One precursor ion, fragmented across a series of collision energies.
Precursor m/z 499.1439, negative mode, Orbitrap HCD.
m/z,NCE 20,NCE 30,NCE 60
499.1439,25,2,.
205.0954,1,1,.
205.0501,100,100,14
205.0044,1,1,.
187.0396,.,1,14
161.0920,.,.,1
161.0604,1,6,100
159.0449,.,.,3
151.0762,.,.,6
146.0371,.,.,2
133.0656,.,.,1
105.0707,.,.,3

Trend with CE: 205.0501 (C11H9O4-) dominant early, 161.0604 (C10H9O2-) dominant late.
- Which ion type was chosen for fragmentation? [M-H]-
- Identify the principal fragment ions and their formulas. 205.0501 C11H9O4-; 187.0396 C11H7O3-; 161.0604 C10H9O2-
- Write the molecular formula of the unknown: C22H28O13
- Canonical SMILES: O=C(O)CCc1cc2ccoc2cc1OC1OC(COC2OCC(O)(CO)C2O)C(O)C(O)C1O
